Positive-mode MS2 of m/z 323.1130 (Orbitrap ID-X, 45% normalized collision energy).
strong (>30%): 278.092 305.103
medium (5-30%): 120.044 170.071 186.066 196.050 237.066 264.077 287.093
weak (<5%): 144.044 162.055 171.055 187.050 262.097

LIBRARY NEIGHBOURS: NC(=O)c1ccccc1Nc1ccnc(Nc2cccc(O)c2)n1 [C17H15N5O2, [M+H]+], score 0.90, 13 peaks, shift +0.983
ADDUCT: [M+H]+
NEUTRAL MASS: 322.1066
FORMULA: C17H14N4O3
FRAGMENTS: 305.103 C17H13N4O2+; 196.050 C11H6N3O+; 186.066 C10H8N3O+; 170.071 C10H8N3+; 120.044 C7H6NO+
RDBE: 13
SMILES: O=C(O)c1ccccc1Nc1ccnc(Nc2cccc(O)c2)n1
NAME: 4-anilinopyrimidine 8c
